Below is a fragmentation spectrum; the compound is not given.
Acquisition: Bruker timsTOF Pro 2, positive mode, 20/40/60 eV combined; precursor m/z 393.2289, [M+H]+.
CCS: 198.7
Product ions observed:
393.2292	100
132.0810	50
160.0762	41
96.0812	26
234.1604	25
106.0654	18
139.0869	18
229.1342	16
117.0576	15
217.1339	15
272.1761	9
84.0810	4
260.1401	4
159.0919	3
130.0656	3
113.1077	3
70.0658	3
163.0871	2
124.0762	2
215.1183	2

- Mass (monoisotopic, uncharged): 392.2212
- State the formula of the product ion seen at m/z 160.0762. C10H10NO+
- Which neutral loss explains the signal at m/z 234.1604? C10H9NO
- What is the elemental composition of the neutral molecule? C23H28N4O2
- Detected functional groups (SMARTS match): amide, tertiary amine, benzene ring, pyridine, piperidine
- Molecular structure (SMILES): O=C(CN1CCC(NC(=O)C2CCCc3cccnc32)CC1)Nc1ccccc1
- Name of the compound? N-{1-[(phenylcarbamoyl)methyl]piperidin-4-yl}-5,6,7,8-tetrahydroquinoline-8-carboxamide
